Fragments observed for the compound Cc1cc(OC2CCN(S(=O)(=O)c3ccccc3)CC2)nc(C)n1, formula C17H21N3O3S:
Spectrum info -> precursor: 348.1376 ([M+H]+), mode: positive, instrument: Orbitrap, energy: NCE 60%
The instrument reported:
> 30 %: 77.0382 [C6H5+],84.0440,95.0488,105.0444 [C6H5N2+],125.0706 [C6H9N2O+],141.0002 [C6H5O2S+]
5–30 %: 42.0337 [C2H4N+],53.0383 [C4H5+],82.0648 [C5H8N+],170.0270 [C7H8NO2S+]
≤ 5 %: 55.0540 [C4H7+],68.0492 [C4H6N+],83.0726 [C5H9N+]
